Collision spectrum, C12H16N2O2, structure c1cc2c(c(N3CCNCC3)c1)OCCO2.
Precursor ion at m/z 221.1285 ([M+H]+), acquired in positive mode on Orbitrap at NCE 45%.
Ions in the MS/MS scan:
{"mass": [44.0493, 58.0649, 70.0648, 106.0648, 120.0441, 122.0597, 134.0598, 148.0754, 150.0547, 151.0625, 164.0704, 176.0705, 178.0861, 219.1129, 221.1286], "relInt": [4, 2, 5, 3, 4, 15, 4, 2, 28, 3, 7, 9, 100, 3, 36], "annotation": ["C2H6N+", "C3H8N+", "C4H8N+", "C7H8N+", "C7H6NO+", "C7H8NO+", "C8H8NO+", "C9H10NO+", "C8H8NO2+", "C8H9NO2+", "C9H10NO2+", "C10H10NO2+", "C10H12NO2+", "", "C12H17N2O2+"]}
